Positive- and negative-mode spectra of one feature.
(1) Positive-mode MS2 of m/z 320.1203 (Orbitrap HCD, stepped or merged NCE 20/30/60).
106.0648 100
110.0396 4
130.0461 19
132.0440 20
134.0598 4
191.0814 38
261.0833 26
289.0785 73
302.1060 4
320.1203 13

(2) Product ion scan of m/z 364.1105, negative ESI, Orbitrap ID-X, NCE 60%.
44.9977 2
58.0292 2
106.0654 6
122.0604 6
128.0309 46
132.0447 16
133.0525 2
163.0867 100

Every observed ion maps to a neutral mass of 319.1130 from 320.1203 as [M+H]+; 319.1123 from 364.1105 as [M+HCOO]-.
1. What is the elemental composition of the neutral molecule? C16H15F2N3O2
2. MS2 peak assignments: from the [M+HCOO]- precursor, 163.0867 C9H11N2O-; 132.0447 C8H6NO-; 128.0309 C6H4F2N-; 122.0604 C7H8NO-; 106.0654 C7H8N-
3. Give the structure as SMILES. CNC(=O)Cc1ccc(NC(=O)Nc2c(F)cccc2F)cc1
